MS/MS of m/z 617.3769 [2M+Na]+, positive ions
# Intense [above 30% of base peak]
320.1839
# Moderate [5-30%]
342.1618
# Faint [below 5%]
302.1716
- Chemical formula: C16H27NO4
- Formula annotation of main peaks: 320.1839 C16H27NNaO4+
- RDBE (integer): 4
- Instrument: Bruker timsTOF Pro 2
- Collision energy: 40 eV
- CCS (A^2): 261.2
